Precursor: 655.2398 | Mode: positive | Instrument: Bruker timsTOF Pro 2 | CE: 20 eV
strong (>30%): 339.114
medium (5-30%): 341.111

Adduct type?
[2M+Na]+
Formula:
C17H20N2O2S
